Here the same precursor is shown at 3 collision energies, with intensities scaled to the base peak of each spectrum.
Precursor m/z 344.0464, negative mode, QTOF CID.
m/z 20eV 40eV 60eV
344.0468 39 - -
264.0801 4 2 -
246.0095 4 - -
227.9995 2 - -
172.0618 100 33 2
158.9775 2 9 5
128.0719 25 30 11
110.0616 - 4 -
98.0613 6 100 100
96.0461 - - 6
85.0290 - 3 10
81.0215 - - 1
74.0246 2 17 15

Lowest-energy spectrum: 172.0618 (C7H10NO4-) on top. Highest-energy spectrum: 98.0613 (C5H8NO-) on top.
{"adduct": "[M-H]-", "fragments": "172.0618 C7H10NO4-; 128.0719 C6H10NO2-; 98.0613 C5H8NO-; 74.0246 C2H4NO2-", "formula": "C15H17Cl2NO4", "smiles": "O=C(O)CN(CCc1ccc(Cl)cc1Cl)C(=O)C1CCOC1"}
